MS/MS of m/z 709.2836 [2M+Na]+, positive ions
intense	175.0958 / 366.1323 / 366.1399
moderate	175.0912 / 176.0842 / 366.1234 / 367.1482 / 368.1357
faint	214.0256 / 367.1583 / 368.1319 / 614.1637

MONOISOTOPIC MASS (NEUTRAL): 343.1467
Elemental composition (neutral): C17H21N5OS
PRECURSOR_FORMULA: C34H42N10NaO2S2+
Can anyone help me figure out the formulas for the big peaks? 175.0958 C7H12N4Na+
What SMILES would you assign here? CN(Cc1nnc2n1CCC2)C(=O)NC1CCSc2ccccc21
Instrument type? Bruker timsTOF Pro 2
CE: 60 eV
Collision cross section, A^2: 256.8
